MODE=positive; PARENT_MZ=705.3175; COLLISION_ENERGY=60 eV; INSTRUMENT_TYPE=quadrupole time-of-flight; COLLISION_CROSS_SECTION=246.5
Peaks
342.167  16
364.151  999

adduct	[2M+Na]+
formula	C20H23NO4
precursor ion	C40H46N2NaO8+
fragments	364.151 C20H23NNaO4+
